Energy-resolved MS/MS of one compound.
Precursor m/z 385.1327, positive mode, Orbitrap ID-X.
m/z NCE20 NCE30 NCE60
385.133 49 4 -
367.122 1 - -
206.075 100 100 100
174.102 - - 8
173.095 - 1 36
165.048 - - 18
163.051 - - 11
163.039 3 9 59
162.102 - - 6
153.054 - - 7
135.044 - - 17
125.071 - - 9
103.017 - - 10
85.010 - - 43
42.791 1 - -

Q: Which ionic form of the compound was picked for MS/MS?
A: [M+H]+
Q: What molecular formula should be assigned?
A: C19H20N4O3S
Q: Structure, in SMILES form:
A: c1(C(=O)NCCc2csc(-n3nc(C)cc3C)n2)ccc(C(=O)OC)cc1
